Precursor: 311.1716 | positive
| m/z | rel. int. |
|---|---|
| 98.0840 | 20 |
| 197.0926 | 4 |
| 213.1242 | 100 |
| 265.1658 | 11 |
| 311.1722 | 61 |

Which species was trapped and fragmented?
[M+H]+
Exact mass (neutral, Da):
310.1641
Formula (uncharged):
C14H22N4O4
MS2 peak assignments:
265.1658 C13H21N4O2+, 213.1242 C10H17N2O3+, 197.0926 C9H13N2O3+, 98.0840 C5H10N2+
How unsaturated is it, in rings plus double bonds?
6
What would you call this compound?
3-{4-[(5-ethyl-1,2,4-oxadiazol-3-yl)methyl]piperazin-1-yl}oxolane-3-carboxylic acid
What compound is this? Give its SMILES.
CCc1nc(CN2CCN(C3(C(=O)O)CCOC3)CC2)no1
Instrument:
Bruker timsTOF Pro 2
CE:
20 eV
Collision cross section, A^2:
173.4
